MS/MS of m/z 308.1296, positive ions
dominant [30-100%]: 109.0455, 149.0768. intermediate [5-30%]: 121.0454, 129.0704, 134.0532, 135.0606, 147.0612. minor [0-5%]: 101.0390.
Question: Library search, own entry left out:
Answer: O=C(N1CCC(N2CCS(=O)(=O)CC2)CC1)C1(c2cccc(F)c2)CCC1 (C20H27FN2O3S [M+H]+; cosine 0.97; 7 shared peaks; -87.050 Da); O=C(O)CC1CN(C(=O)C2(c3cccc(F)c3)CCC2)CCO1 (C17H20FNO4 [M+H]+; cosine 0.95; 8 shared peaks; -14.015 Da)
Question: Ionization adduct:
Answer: [M+H]+
Question: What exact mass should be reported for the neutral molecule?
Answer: 307.1220
Question: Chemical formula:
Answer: C16H18FNO4
Question: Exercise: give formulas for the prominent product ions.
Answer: 149.0768 C10H10F+, 134.0532 C9H7F+, 129.0704 C10H9+, 121.0454 C8H6F+, 109.0455 C7H6F+
Question: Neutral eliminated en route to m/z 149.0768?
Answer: C6H9NO4
Question: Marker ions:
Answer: 109.0455 = fluorobenzyl
Question: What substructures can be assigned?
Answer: carboxylic acid; amide; benzene ring; morpholine; aryl fluoride
Question: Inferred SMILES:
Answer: O=C(O)C1CN(C(=O)C2(c3cccc(F)c3)CCC2)CCO1
Question: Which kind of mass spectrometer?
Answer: Bruker timsTOF Pro 2
Question: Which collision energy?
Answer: 40 eV
Question: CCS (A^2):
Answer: 163.0
